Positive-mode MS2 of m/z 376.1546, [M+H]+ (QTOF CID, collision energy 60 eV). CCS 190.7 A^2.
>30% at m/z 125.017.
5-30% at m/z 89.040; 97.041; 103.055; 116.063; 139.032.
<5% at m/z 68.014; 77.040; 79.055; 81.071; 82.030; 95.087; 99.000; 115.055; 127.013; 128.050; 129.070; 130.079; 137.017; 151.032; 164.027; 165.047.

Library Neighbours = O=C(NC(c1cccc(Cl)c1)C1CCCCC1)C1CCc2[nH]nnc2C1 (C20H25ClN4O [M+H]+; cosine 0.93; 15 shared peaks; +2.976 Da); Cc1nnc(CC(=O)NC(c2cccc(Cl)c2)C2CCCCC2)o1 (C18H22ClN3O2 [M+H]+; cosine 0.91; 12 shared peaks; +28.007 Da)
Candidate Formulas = C18H22ClN5O2 (+3.0 ppm), C12H23F2N3O8 (+5.3 ppm), C12H21N7O7 (-7.8 ppm), C11H27FN5O4PS (-8.6 ppm), C11H21N9O4S (+9.6 ppm); 88 CHNOPSFCl formulas within 10 ppm
Formula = C18H22ClN5O2
Precursor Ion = C18H23ClN5O2+
Fragments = 139.032 C8H8Cl+; 125.017 C7H6Cl+; 116.063 C9H8+; 103.055 C8H7+; 89.040 C7H5+
Groups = amide, benzene ring, aryl chloride
Smiles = C1CCC(CNC(=O)c2cn(CC(N)=O)nn2)(c2cccc(Cl)c2)CC1
